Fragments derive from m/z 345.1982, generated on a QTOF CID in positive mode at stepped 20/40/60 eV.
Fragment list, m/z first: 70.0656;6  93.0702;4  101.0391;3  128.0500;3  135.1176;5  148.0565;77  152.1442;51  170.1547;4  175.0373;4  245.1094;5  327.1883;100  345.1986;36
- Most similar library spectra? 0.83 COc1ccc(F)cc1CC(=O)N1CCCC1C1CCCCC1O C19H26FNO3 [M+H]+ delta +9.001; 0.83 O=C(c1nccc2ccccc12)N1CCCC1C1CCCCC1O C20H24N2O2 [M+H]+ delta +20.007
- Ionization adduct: [M+H]+
- Candidate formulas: C22H29ClO (+0.7 ppm), C20H25FN2O2 (+2.7 ppm), C20H28N2OS (-3.8 ppm), C25H25F (-9.0 ppm); 40 CHNOPSFCl formulas within 10 ppm
- Which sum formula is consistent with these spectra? C20H25FN2O2
- NEUTRAL_LOSSES: H2O (water) to 327.1883
- Top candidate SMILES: O=C(Cc1c[nH]c2cc(F)ccc12)N1CCCC1C1CCCCC1O
